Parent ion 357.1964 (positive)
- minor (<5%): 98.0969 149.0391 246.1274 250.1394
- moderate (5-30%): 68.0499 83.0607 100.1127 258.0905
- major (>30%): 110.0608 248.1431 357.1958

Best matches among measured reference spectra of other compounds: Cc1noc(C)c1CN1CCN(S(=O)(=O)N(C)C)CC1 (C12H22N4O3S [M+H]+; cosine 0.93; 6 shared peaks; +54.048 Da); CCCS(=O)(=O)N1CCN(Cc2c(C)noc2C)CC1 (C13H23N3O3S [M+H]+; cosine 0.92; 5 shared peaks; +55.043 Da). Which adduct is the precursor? [M+H]+. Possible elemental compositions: C16H26ClFN6 (-0.1 ppm), C16H28N4O3S (+2.6 ppm), C14H30F2N4S2 (+3.2 ppm), C17H21FN8 (+5.1 ppm), C13H30ClFN6S (-9.5 ppm); 47 CHNOPSFCl formulas within 10 ppm. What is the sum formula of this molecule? C16H28N4O3S. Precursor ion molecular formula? C16H29N4O3S+. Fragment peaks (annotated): 248.1431 C10H22N3O2S+, 110.0608 C6H8NO+, 83.0607 C4H7N2+. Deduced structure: n1oc(C)c(CN2CCN(S(=O)(=O)N3CCCC(C)C3)CC2)c1C. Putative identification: 1-[(3,5-dimethyl-1,2-oxazol-4-yl)methyl]-4-[(3-methylpiperidin-1-yl)sulfonyl]piperazine. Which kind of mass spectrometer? Bruker timsTOF Pro 2. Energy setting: 20 eV. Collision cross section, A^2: 184.1.
